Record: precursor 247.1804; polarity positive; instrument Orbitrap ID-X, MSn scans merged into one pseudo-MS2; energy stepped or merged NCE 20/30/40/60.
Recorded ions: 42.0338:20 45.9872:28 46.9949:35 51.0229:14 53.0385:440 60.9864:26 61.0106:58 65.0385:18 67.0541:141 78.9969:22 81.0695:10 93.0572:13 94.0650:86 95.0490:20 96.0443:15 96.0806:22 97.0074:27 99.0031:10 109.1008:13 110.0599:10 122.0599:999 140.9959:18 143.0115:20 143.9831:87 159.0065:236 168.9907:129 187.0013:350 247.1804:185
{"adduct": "[M+H-H2O]+", "precursor_ion": "C15H23N2O+", "fragments": "122.0599 C7H8NO+, 94.0650 C6H8N+, 67.0541 C5H7+, 53.0385 C4H5+", "formula": "C15H24N2O2", "groups": "amide, alcohol", "smiles": "Cc1ccc(C(=O)NCC2(O)CCCCCC2)n1C"}
